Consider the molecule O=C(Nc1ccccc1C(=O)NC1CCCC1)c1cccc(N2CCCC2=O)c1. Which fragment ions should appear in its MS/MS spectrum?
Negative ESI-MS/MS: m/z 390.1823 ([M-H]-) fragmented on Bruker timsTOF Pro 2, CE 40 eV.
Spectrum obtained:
M/Z  Abundance [%]
84.046  6
118.030  11
145.041  19
160.077  80
161.036  42
204.067  16
229.099  32
251.118  5
271.145  15
277.098  11
279.115  100
290.104  6
304.109  27
370.156  7
372.172  21
390.184  100
